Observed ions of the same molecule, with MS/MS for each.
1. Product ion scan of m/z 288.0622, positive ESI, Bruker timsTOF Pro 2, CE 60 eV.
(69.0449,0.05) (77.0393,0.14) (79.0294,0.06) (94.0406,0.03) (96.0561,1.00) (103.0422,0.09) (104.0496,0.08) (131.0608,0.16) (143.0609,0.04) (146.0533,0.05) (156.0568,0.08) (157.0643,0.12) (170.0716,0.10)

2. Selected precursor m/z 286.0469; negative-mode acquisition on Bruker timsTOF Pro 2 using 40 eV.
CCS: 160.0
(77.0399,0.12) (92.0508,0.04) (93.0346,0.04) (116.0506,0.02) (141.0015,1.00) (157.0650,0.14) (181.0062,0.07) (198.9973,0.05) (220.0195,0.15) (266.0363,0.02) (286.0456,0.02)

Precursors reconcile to 287.0549 from 288.0622 as [M+H]+, 287.0542 from 286.0469 as [M-H]-.
Question: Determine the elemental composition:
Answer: C11H11F2N3O2S
Question: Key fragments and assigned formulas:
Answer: from the [M+H]+ precursor, 146.0533 C5H6F2N3+, 96.0561 C4H6N3+, 79.0294 C4H3N2+, 69.0449 C3H5N2+
Question: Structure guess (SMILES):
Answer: O=S(=O)(Nc1ccn(CC(F)F)n1)c1ccccc1
Question: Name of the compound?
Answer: N-[1-(2,2-difluoroethyl)-1H-pyrazol-3-yl]benzenesulfonamide
